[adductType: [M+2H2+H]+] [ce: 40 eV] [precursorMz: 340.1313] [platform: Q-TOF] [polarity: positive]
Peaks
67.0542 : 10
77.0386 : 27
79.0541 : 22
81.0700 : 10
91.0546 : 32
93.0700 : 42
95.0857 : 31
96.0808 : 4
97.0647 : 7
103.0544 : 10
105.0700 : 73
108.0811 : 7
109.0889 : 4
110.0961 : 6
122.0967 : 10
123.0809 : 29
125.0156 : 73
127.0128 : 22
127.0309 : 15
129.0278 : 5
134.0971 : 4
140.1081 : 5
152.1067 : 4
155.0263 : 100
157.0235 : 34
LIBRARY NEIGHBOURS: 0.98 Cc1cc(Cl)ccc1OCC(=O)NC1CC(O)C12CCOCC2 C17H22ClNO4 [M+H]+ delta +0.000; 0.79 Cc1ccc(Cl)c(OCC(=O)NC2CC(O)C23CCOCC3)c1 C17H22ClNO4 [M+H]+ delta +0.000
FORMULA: C17H18ClNO4
FRAGMENTS: 155.0263 C8H8ClO+; 125.0156 C7H6Cl+; 105.0700 C8H9+
GROUPS: carboxylic acid; amide; methoxy; benzene ring; aryl chloride
SMILES: COc1ccc(C(NC(=O)C2CC3C=CC2C3)C(=O)O)cc1Cl
